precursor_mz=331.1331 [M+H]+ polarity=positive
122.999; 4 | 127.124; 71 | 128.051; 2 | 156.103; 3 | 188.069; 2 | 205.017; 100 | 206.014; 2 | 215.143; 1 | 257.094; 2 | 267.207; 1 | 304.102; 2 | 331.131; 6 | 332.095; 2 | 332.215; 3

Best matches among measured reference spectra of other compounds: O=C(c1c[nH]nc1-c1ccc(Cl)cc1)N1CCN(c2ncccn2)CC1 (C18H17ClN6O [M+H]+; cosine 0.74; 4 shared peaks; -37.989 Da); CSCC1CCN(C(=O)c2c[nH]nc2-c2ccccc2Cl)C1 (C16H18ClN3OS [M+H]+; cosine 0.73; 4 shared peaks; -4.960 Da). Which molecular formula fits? C17H19ClN4O. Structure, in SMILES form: O=C(c1c[nH]nc1-c1ccccc1Cl)N1CCC2(CC1)CNC2. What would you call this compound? 7-[3-(2-chlorophenyl)-1H-pyrazole-4-carbonyl]-2,7-diazaspiro[3.5]nonane. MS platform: Bruker timsTOF Pro 2. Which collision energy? 20 eV. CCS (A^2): 200.4.
